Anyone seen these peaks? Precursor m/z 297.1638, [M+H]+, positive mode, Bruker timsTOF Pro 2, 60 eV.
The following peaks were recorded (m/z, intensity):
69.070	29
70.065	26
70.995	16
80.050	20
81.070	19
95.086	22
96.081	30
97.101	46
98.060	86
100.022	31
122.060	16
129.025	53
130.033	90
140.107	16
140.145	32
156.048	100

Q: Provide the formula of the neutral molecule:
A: C15H24N2O2S
Q: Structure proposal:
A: Cc1nc(SC(C)C(=O)NCC2CCCCC2)oc1C
